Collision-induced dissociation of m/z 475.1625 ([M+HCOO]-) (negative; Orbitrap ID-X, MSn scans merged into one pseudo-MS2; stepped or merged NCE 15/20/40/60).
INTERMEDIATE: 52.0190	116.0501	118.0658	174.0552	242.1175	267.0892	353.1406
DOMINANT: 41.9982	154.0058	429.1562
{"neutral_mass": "430.1659", "precursor_ion": "C24H28ClN2O6-", "fragments": "429.1562 C23H26ClN2O4-; 267.0892 C13H16ClN2O2-; 154.0058 C7H5ClNO-; 116.0501 C8H6N-; 41.9982 CNO-", "formula": "C23H27ClN2O4", "smiles": "COC(=O)C(Cc1ccccc1)NC(=O)C(CC(C)C)NC(=O)c1ccc(Cl)cc1"}
